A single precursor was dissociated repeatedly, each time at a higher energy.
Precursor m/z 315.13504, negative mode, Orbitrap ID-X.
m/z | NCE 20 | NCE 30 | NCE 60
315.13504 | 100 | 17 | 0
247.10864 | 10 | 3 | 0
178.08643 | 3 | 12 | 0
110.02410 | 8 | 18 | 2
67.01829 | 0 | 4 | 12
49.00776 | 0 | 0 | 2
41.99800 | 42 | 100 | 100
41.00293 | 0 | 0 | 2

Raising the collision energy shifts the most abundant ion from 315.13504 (C17H19N2O4-) to 41.99800 (CNO-).
1. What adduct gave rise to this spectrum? [M-H]-
2. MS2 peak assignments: 178.08643 C10H12NO2-, 110.02410 C5H4NO2-, 67.01829 C4H3O-, 41.99800 CNO-
3. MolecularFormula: C17H20N2O4
4. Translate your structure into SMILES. CCCOc1cccc(C(=O)NCCNC(=O)c2ccco2)c1
